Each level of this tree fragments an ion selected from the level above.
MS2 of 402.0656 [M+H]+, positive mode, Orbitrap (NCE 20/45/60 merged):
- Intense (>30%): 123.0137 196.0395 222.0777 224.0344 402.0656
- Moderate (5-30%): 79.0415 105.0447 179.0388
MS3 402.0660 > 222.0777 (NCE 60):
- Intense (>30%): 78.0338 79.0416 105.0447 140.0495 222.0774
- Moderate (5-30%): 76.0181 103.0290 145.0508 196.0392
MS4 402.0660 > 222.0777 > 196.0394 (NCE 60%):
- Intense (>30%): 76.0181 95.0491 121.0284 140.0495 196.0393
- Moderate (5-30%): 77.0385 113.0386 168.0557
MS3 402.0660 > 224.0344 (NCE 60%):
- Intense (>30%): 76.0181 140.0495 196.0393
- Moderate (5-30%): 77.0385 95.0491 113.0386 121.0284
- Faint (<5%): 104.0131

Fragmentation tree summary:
C20H12N5O3S+ -(C7H6N4S)-> C13H6NO3+
MolecularFormula: C20H11N5O3S. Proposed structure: N=C1C(=Cc2coc3ccccc3c2=O)C(=O)N=C2SC(c3ccncc3)=NN12.
